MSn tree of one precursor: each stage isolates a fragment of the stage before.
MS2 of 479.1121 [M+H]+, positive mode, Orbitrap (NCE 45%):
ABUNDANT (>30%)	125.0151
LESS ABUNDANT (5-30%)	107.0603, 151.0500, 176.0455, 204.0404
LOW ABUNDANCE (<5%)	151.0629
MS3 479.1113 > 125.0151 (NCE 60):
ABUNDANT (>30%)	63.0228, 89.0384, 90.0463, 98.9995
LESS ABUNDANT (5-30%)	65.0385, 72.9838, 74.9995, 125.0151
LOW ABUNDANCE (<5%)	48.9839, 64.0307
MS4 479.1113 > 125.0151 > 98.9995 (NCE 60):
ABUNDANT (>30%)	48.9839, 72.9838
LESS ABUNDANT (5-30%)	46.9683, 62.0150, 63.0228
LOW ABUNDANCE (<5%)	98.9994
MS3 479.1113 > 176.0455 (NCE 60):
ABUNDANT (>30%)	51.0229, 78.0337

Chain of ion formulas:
C24H20ClN4O5+ -(C17H14N4O5)-> C7H6Cl+ -(C2H2)-> C5H4Cl+
C24H20ClN4O5+ -(C16H14ClNO3)-> C8H6N3O2+
- What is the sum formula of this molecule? C24H19ClN4O5
- Structure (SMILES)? c1cc(NC(=O)Cn2c(=O)n(Cc3ccc(Cl)cc3)c(=O)c3ncccc32)cc2c1OCCO2
